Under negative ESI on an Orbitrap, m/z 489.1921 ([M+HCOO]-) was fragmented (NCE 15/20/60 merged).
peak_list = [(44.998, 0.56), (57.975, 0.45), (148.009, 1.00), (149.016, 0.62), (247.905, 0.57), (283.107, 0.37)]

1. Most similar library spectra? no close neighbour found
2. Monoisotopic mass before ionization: 444.1944
3. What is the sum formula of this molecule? C21H28N6O3S
4. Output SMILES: CCn1c(C2CCN(C(=O)c3sc(-n4cccc4)nc3C)CC2)nn(CCOC)c1=O
